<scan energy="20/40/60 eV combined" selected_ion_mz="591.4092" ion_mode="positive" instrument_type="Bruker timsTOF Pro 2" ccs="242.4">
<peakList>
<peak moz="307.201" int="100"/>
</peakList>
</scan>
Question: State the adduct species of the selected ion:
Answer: [2M+Na]+
Question: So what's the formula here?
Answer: C15H28N2O3
Question: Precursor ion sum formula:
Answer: C30H56N4NaO6+
